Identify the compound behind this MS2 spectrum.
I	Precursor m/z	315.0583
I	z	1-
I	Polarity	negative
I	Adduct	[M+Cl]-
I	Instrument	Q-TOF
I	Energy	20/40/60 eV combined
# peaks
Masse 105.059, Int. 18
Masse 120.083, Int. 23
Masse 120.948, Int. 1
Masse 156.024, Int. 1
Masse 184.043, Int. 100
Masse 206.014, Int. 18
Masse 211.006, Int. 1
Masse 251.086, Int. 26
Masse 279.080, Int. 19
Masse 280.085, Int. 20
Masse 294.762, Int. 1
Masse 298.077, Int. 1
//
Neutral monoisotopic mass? 280.0882. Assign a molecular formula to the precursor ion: C13H16ClN2O3S-. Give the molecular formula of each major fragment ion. 280.085 C13H16N2O3S-; 279.080 C13H15N2O3S-; 251.086 C12H15N2O2S-; 184.043 C8H10NO2S-. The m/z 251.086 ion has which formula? C12H15N2O2S-. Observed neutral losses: Cl (a chlorine radical) to 280.085, ClH (hydrogen chloride) to 279.080. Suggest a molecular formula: C13H16N2O3S. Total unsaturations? 7. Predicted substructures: sulfonamide, benzene ring. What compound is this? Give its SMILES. CCc1cccc(S(=O)(=O)NCCc2cnoc2)c1. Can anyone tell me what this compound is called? 3-ethyl-N-[2-(1,2-oxazol-4-yl)ethyl]benzene-1-sulfonamide.
